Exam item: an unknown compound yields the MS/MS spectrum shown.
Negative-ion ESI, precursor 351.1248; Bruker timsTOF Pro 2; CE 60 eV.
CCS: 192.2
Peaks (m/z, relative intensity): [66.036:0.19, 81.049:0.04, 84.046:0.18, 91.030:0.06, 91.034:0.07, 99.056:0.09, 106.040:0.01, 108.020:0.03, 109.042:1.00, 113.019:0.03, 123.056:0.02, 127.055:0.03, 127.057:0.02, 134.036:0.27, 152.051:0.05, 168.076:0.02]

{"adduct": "[M-H]-", "neutral_mass": "352.1318", "precursor_ion": "C14H19N6O3S-", "fragments": "134.036 C6H4N3O-, 109.042 C5H5N2O-, 99.056 C4H7N2O-, 91.030 C5H3N2-, 84.046 C4H6NO-, 66.036 C4H4N-", "formula": "C14H20N6O3S", "rdbe": "8", "groups": "alcohol; urea; pyrrolidine", "smiles": "CCCCc1nnc(NC(=O)N2CC(O)CC2c2nc(C)no2)s1"}
